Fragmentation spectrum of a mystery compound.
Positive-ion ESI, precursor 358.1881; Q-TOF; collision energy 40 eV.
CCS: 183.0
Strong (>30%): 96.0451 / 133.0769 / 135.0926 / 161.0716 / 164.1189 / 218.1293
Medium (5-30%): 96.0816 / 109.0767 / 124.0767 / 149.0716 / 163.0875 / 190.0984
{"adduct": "[M+H]+", "formula": "C18H23N5O3", "groups": "amide, lactam, pyrazole", "smiles": "Cc1cc(CNC(=O)C2CC(=O)N(C3CC3)C2c2cnn(C)c2C)on1"}
